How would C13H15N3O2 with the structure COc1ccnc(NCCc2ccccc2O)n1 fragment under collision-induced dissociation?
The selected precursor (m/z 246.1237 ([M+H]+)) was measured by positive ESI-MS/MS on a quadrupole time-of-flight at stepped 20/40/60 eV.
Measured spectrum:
> 30 %	77.040 [C6H5+],103.055 [C8H7+],121.066 [C8H9O+],126.067 [C5H8N3O+],246.124 [C13H16N3O2+]
5–30 %	91.055 [C7H7+],93.071 [C7H9+],109.041 [C5H5N2O+]
≤ 5 %	94.041 [C4H4N3+],102.047 [C8H6+]
CCS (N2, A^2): 152.1
